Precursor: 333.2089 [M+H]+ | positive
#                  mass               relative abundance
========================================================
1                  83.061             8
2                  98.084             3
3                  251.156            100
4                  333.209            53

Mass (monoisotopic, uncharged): 332.2012. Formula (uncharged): C18H25FN4O. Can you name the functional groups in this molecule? alcohol; tertiary amine; benzene ring; piperazine; imidazole; aryl fluoride. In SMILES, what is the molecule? C1CN(C)C(c2nccn2C)CN1CC(O)Cc1ccc(F)cc1. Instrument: Bruker timsTOF Pro 2. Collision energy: 20 eV. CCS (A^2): 180.0.
